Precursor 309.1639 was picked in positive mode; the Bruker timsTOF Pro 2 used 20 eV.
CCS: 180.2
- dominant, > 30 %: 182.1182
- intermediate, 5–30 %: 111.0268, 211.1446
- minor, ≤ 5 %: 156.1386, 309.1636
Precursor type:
[M+H]+
Neutral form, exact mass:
308.1558
Deduce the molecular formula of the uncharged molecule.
C16H24N2O2S
Fragment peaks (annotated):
211.1446 C11H19N2O2+; 182.1182 C10H16NO2+; 111.0268 C6H7S+
Any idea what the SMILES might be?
N1(C(=O)NCc2cc(C)cs2)CCC(C2CCOCC2)C1
